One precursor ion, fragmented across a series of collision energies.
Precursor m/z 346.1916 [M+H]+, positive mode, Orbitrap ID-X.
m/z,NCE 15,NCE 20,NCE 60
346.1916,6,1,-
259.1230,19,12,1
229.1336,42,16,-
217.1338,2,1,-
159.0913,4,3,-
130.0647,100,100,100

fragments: 259.1230 C18H15N2+, 229.1336 C14H17N2O+, 130.0647 C9H8N+
formula: C22H23N3O
name: N,N-bis(1H-indol-4-ylmethyl)butanamide
smiles: CCCC(=O)N(Cc1cccc2[nH]ccc12)Cc1cccc2[nH]ccc12
